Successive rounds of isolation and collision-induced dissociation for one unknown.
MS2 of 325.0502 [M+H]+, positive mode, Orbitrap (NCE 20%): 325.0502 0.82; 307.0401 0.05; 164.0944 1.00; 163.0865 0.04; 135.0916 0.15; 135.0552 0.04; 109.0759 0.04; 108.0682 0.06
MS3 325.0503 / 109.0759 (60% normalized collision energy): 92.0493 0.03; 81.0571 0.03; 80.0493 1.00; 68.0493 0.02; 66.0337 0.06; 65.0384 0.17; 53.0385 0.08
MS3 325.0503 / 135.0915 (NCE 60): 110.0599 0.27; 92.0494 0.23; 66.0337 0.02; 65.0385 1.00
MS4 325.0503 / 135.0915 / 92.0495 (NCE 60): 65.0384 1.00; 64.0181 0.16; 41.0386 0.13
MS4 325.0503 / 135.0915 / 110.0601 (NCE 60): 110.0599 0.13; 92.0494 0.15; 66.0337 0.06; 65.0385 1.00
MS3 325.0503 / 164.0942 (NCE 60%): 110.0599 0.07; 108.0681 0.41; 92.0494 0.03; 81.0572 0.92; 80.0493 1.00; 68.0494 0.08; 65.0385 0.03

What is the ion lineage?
C15H15Cl2N2O2+, minus C9H6Cl2O2 gives C6H9N2+
C15H15Cl2N2O2+, minus C7H4Cl2O2 gives C8H11N2+, minus C2H5N gives C6H6N+
C15H15Cl2N2O2+, minus C6H3Cl2O gives C9H12N2O+
FORMULA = C15H14Cl2N2O2
NAME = 2-(2,4-dichlorophenoxy)-N-(4-methylpyridin-2-yl)propanamide
SMILES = Cc1ccnc(NC(=O)C(C)Oc2ccc(Cl)cc2Cl)c1
